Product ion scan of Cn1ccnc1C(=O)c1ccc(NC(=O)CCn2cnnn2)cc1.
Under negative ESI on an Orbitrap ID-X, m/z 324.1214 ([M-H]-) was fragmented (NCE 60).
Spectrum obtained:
       peak mass/charge      I(rel)  assignment
===============================================
          1    200.0819         100  C11H10N3O-
          2    185.0586           6
          3     81.0452          16     C4H5N2-
          4     69.0200          83       CHN4-
          5     42.0093           4
